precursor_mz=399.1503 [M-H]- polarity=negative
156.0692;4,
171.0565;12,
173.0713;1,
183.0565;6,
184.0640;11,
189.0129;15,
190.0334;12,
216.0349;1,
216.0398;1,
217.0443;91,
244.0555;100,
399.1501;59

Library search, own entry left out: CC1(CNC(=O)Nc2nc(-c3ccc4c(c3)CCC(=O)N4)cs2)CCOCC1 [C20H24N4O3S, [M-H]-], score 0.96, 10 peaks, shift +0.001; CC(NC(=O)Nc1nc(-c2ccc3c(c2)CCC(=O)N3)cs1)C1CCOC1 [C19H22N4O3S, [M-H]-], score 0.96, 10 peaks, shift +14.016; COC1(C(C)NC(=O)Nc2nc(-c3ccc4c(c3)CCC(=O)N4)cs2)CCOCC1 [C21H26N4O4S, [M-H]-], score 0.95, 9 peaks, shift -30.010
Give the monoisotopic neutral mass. 400.1569
Formulas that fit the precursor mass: C20H24N4O3S (+1.7 ppm), C12H20N10O6 (+2.1 ppm), C13H26F5N2O4P (+6.4 ppm), C17H25F5N2OS (-8.0 ppm); 131 CHNOPSFCl formulas within 10 ppm
Based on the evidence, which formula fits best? C20H24N4O3S
Structure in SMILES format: CC(CC1CCOC1)NC(=O)Nc1nc(-c2ccc3c(c2)CCC(=O)N3)cs1
MS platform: Bruker timsTOF Pro 2
CE: stepped 20/40/60 eV
Collision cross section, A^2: 210.0
